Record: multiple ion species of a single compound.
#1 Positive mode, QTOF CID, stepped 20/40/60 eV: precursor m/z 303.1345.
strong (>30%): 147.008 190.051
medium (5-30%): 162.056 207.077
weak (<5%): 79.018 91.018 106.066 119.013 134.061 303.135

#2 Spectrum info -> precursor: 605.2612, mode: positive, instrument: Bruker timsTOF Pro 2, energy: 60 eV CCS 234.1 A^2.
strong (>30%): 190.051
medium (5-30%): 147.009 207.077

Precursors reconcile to 302.1272 from 303.1345 as [M+H]+; 302.1270 from 605.2612 as [2M+H]+.
Identify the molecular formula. C16H18N2O4
Q: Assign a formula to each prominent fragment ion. from the [2M+H]+ precursor, 207.077 C10H11N2O3+; 190.051 C10H8NO3+; 147.009 C8H3O3+
Best-matching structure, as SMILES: O=C1NCCOc2ccc(C(=O)N3CCC4(O)CC4C3)cc21
